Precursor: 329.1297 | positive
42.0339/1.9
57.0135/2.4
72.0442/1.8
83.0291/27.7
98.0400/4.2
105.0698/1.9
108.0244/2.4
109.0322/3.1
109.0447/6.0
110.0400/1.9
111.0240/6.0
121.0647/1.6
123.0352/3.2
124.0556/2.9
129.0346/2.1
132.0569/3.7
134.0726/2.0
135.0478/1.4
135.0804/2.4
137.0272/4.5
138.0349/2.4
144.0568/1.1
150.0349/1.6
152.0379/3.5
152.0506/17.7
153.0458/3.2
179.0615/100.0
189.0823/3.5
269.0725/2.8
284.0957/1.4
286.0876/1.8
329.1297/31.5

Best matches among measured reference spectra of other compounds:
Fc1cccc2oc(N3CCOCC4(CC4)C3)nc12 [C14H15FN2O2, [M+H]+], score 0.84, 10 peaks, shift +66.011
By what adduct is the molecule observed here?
[M+H]+
exact_mass_neutral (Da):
328.1223
MolecularFormula:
C18H17FN2O3
Annotated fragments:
189.0823 C11H10FN2+, 179.0615 C9H8FN2O+, 153.0458 C7H6FN2O+, 152.0379 C7H5FN2O+, 137.0272 C7H4FNO+, 132.0569 C9H8O+, 123.0352 C6H4FN2+, 109.0447 C7H6F+
Any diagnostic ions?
109.0447 = fluorobenzyl
Which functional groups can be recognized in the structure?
methoxy, benzene ring, morpholine, aryl fluoride
Annotation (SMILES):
COc1ccc(C2CN(c3nc4ccc(F)cc4o3)CCO2)cc1
MS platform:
Orbitrap ID-X, MSn scans merged into one pseudo-MS2
Energy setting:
NCE 20/30/40/60 merged
